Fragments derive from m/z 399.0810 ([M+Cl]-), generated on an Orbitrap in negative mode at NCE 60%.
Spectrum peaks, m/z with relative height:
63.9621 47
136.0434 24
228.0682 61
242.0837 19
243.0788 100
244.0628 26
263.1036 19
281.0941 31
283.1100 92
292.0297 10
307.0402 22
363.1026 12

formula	C15H17FN6O2S
smiles	N(C(C)(C)C)S(=O)(=O)c1cncc(-c2cc(F)c3nc(N)nn3c2)c1
